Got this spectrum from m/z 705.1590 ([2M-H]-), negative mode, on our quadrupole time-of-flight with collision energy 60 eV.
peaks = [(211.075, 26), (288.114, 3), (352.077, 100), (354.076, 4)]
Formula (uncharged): C18H15N3O3S. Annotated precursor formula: C36H29N6O6S2-.
